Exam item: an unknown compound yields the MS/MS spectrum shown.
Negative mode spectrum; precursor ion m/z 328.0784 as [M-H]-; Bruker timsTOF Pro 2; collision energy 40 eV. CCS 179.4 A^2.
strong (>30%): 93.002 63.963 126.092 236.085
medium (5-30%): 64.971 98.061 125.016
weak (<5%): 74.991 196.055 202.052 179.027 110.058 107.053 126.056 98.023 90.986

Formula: C15H20ClNO3S
Smiles: CC1C(NC(=O)CCCc2ccc(Cl)cc2)CCS1(=O)=O
